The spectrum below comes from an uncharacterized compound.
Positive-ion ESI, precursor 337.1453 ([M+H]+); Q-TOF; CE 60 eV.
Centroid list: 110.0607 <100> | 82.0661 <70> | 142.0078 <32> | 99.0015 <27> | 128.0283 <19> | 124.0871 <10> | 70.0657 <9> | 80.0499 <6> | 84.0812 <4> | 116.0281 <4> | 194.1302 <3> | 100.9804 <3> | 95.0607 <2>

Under [M+H]+, neutral M equals 337.1453 - 1.0073 = 336.1380 Da.
formula_candidates=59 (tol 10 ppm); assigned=C14H20N6O2S; error=+3.5 ppm; rdbe=8
Top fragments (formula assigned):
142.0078 C4H4N3OS+, loss of C10H17N3O
128.0283 C4H6N3S+, loss of C10H15N3O2
110.0607 C6H8NO+, loss of C8H13N5OS
99.0015 C3H3N2S+, loss of C11H18N4O2
82.0661 C5H8N+, loss of C9H13N5O2S
Identified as Cc1nnc(NC(=O)CN2CCCC2c2noc(C(C)C)n2)s1 (molecular formula C14H20N6O2S).
WARNING: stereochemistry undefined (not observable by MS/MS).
